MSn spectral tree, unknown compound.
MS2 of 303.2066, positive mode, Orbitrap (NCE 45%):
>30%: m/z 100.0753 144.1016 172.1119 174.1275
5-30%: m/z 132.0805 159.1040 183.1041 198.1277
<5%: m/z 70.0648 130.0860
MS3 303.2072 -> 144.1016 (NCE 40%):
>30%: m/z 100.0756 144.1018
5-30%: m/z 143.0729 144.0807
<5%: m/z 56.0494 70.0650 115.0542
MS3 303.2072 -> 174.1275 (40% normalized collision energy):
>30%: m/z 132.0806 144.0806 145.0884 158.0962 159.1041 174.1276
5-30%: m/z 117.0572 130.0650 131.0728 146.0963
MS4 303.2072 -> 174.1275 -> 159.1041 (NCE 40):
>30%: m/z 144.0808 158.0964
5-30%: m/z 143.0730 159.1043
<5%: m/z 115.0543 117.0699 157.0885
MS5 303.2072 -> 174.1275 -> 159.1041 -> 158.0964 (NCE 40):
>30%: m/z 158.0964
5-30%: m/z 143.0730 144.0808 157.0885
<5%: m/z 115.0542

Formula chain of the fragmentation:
C18H27N2O2+ -(C11H13N)-> C7H14NO2+
C18H27N2O2+ -(C6H11NO2)-> C12H16N+ -(CH3)-> C11H13N+ -(H)-> C11H12N+
1. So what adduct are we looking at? [M+H]+
2. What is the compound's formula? C18H26N2O2
3. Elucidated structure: Cc1ccc2c(c1)c(C)c(C)n2CC(O)CN1CCOCC1
